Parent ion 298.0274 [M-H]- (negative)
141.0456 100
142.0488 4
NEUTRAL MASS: 299.0340
CANDIDATE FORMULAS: C7H11F5NO4P (+0.3 ppm), C12H8F3N3OS (+2.2 ppm), C9H15ClNO6P (+7.1 ppm); 58 CHNOPSFCl formulas within 10 ppm
FORMULA: C12H8F3N3OS
SMILES: FC(F)(F)CSc1nnc(-c2c[nH]c3ccccc23)o1
NAME: 3-{5-[(2,2,2-trifluoroethyl)sulfanyl]-1,3,4-oxadiazol-2-yl}-1H-indole
INSTRUMENT: Bruker timsTOF Pro 2
COLLISION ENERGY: 40 eV
CCS: 161.2
